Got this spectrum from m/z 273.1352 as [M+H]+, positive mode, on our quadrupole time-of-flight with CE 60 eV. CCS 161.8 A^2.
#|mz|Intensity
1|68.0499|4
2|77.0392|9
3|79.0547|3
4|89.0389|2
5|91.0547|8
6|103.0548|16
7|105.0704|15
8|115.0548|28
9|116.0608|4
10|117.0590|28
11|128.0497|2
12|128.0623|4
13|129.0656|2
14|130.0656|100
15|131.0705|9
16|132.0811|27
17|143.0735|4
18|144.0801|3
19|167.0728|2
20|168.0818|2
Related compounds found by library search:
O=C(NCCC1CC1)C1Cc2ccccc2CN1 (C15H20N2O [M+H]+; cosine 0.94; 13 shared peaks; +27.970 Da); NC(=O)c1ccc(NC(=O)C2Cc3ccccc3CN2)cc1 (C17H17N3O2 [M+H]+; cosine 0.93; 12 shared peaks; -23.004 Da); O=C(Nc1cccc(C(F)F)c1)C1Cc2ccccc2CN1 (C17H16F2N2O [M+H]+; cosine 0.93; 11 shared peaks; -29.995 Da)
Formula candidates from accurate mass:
C14H16N4O2 (+2.2 ppm), C9H16F4N4O (+7.0 ppm), C6H21ClN8S (-7.0 ppm); 19 CHNOPSFCl formulas within 10 ppm
Formula:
C14H16N4O2
Which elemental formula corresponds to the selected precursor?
C14H17N4O2+
Q: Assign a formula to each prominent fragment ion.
132.0811 C9H10N+, 130.0656 C9H8N+, 117.0590 C8H7N+, 115.0548 C9H7+, 103.0548 C8H7+
What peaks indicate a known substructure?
91.0547 = benzyl/tropylium; 77.0392 = phenyl
Any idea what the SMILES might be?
Cn1cc(CN2Cc3ccccc3CC2C(=O)O)nn1
